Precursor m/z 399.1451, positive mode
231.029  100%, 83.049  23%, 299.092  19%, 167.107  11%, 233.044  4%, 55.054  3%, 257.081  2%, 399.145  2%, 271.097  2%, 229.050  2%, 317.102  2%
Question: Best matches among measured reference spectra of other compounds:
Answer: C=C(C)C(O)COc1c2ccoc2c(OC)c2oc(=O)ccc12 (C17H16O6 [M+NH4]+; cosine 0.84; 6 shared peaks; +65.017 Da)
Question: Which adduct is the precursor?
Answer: [M+H-H2O]+
Question: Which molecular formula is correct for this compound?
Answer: C22H24O8
Question: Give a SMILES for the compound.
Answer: CC=C(C)C(=O)OC(COc1c2occc2c(OC)c2ccc(=O)oc12)C(C)(C)O
Question: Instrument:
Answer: Orbitrap ID-X
Question: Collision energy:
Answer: NCE 20%
